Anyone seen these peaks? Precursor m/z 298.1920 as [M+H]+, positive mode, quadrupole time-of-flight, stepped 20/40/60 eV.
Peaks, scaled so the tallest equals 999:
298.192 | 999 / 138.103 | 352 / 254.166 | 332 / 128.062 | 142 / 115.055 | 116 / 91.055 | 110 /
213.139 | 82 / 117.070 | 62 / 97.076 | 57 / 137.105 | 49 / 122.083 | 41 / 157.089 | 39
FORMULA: C18H23N3O
SMILES: Cc1nc(C)c(C)c(NCC2(c3ccccc3)CC(O)C2)n1
